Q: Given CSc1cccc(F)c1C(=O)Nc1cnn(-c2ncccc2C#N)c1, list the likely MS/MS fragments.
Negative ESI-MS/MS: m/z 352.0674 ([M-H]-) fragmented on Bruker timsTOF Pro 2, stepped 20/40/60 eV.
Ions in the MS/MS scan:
[75.0230 / 5 C6H3-; 95.0295 / 46 C6H4F-; 108.0198 / 15 C4H2N3O-; 121.0114 / 7 C7H5S-; 127.0015 / 2 C6H4FS-; 140.0103 / 8 C7H5FS-; 141.0176 / 89 C7H6FS-; 166.9963 / 4; 183.0308 / 38 C9H3N4O-; 186.9971 / 4; 188.0037 / 7; 202.0210 / 5; 203.0275 / 10; 210.0419 / 100 C10H4N5O-; 332.0622 / 4 C17H10N5OS-; 352.0668 / 91 C17H11FN5OS-]
